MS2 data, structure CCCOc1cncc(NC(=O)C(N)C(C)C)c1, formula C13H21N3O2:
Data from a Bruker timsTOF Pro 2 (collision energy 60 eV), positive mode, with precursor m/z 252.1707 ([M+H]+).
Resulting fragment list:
mz	149.0714	137.0349	122.0602	111.0557	95.0366	94.0292	83.0605	83.0372	82.0529	82.0289	81.0452	72.0814
RelativeIntensity	10	51	5	100	7	31	6	4	6	8	11	4
annotation	C8H9N2O+	C6H5N2O2+	C7H8NO+	C5H7N2O+	C5H5NO+	C5H4NO+	C4H7N2+	C4H5NO+	C4H6N2+	C4H4NO+	C4H5N2+	C4H10N+
Ion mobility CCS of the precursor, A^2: 167.4
